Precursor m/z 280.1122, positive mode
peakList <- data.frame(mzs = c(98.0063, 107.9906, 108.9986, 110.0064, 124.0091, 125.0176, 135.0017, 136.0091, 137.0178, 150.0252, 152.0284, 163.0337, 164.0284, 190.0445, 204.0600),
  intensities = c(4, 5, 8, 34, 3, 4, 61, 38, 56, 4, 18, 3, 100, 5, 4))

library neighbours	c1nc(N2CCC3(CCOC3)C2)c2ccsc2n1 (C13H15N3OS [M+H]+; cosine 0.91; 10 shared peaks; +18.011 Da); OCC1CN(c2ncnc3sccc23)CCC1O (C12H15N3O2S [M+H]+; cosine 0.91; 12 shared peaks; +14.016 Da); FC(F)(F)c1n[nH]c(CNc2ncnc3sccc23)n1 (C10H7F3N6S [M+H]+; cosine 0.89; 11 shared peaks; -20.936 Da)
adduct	[M+H]+
candidate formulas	C13H14F5N (+1.0 ppm), C13H17N3O2S (+2.8 ppm), C11H22NO3PS (-3.1 ppm), C10H16ClF2N5 (-4.7 ppm), C9H17N3O7 (-6.2 ppm); 24 CHNOPSFCl formulas within 10 ppm
formula	C13H17N3O2S
fragments	164.0284 C7H6N3S+, 152.0284 C6H6N3S+, 137.0178 C6H5N2S+, 136.0091 C6H4N2S+, 135.0017 C6H3N2S+
name	2-ethyl-2-[({thieno[3,2-d]pyrimidin-4-yl}amino)methyl]butanoic acid
smiles	CCC(CC)(CNc1ncnc2ccsc12)C(=O)O
instrument	Bruker timsTOF Pro 2
collision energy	60 eV
ccs	161.3
